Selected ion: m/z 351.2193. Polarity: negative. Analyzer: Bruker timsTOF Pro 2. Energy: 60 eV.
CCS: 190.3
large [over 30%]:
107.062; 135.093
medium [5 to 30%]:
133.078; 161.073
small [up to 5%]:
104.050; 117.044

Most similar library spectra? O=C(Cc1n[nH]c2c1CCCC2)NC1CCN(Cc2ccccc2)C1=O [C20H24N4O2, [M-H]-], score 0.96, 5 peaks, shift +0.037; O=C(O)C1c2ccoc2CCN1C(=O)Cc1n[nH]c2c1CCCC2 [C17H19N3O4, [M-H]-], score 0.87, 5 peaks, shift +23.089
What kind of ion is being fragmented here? [M-H]-
Monoisotopic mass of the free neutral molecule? 352.2263
Empirical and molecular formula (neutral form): C21H28N4O
Candidate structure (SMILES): O=C(Cc1n[nH]c2c1CCCC2)NC1CCCN(Cc2ccccc2)C1
Proper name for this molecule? N-(1-benzylpiperidin-3-yl)-2-(4,5,6,7-tetrahydro-1H-indazol-3-yl)acetamide
